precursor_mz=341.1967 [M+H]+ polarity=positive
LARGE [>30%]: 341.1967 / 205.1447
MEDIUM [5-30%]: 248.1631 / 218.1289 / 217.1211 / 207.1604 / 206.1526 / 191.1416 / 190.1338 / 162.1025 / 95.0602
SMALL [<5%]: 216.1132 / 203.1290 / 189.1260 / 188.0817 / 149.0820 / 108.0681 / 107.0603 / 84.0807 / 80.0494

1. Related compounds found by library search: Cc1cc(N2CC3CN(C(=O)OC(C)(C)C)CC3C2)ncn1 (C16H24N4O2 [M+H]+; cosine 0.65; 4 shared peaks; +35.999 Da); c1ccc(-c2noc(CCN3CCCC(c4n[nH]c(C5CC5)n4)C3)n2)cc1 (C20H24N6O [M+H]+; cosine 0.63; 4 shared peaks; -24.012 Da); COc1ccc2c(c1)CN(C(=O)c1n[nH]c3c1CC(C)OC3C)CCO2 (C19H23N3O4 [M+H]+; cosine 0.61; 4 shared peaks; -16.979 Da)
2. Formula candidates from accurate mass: C19H24N4O2 (-1.5 ppm), C11H26ClFN8O (-2.3 ppm), C12H29FN6S2 (+4.4 ppm), C16H25FN4O3 (-4.8 ppm), C13H29ClN4O4 (+5.0 ppm); 20 CHNOPSFCl formulas within 5 ppm
3. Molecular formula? C19H24N4O2
4. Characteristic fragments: 84.0807 = tetrahydropyridinium (piperidine type)
5. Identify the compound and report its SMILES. c1cccc(OCC(=O)NCc2cc(C)nc(N3CCCCC3)n2)c1
6. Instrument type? Orbitrap ID-X, MSn scans merged into one pseudo-MS2
7. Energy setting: NCE 20/40/45/60 merged
